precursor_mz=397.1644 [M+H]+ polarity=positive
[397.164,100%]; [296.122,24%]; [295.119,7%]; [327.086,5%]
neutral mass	396.1573
candidate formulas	C23H24O6 (-0.4 ppm), C19H28F4S2 (+0.7 ppm), C10H27Cl2FN8O3 (+1.0 ppm), C16H30ClN2O5P (-2.4 ppm); 60 CHNOPSFCl formulas within 5 ppm
formula	C23H24O6
fragments	327.086 C18H15O6+
rdbe	12
class	Isoflavonoids / Isoflav-2-enes
smiles	CCCCCOC(=O)COc1ccc2c(=O)c(-c3ccccc3OC)coc2c1
instrument	Orbitrap ID-X
collision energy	20% (normalized)
